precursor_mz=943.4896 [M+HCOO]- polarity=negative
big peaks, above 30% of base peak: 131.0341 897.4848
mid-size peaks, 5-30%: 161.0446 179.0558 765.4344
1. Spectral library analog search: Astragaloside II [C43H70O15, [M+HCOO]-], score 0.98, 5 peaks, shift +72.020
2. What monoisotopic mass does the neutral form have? 898.4926
3. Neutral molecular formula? C46H74O17
4. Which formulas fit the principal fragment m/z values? 897.4848 C46H73O17-; 179.0558 C6H11O6-; 161.0446 C6H9O5-; 131.0341 C5H7O4-
5. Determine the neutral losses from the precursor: CH2O2 (formic acid from the adduct) to 897.4848
6. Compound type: Lipids and lipid-like molecules / Prenol lipids
7. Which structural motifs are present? alcohol; glycoside; steroid-type tetracycle
8. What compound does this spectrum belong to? Bacopasaponin C
9. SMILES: CC(C)=CC1COC23CC4(CO2)C(CCC2C5(C)CCC(OC6OCC(O)C(OC7OC(CO)C(O)C(O)C7O)C6OC6OC(CO)C(O)C6O)C(C)(C)C5CCC24C)C3C1(C)O
10. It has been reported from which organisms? Bacopa monnieri, Bacopa crenata
11. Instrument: Orbitrap ID-X
12. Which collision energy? NCE 20
